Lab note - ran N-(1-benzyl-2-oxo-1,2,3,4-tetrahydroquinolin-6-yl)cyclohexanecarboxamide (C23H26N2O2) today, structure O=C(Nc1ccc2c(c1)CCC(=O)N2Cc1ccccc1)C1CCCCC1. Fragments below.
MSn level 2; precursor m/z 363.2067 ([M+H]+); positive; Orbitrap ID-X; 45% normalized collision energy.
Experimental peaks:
<x>55.054 83.085 91.054 162.079 175.087 253.133 257.165 363.206</x>
<y>5 19 100 18 5 8 3 2</y>
